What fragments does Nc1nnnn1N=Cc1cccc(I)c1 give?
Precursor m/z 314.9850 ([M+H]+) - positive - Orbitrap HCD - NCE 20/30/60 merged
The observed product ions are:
strong (>30%): 43.029 90.046 132.068 160.074 216.951
medium (5-30%): 86.046 [CH4N5+] 89.038 [C7H5+] 91.041 104.049 [C7H6N+] 118.052 314.985 [C8H8IN6+]
